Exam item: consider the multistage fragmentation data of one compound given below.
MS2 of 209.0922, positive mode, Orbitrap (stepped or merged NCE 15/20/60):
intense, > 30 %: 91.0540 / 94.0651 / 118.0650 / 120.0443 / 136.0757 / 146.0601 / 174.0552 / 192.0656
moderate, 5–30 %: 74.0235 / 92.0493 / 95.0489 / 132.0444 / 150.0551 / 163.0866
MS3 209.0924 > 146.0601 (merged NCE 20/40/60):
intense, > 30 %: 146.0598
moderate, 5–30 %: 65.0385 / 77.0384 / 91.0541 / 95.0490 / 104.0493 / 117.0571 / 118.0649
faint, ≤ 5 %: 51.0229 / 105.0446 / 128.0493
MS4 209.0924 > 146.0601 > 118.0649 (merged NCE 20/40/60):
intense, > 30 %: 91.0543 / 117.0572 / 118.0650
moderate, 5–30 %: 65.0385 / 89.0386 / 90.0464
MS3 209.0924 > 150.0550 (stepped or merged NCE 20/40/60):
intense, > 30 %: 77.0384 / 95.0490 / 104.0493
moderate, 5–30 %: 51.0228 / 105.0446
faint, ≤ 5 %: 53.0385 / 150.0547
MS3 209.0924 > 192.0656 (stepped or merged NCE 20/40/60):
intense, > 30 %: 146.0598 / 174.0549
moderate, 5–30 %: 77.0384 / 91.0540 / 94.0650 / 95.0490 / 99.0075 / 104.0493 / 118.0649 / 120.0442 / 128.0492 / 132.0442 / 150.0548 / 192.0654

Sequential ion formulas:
C10H13N2O3+ -(CH5NO2)-> C9H8NO+ -(CO)-> C8H8N+
C10H13N2O3+ -(C2H5NO)-> C8H8NO2+
C10H13N2O3+ -(H3N)-> C10H10NO3+
ADDUCT	[M+H]+
FORMULA	C10H12N2O3
NP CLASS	Amino acids and Peptides / Small peptides / Aminoacids
SMILES	c1(C(=O)CC(N)C(=O)O)ccccc1N
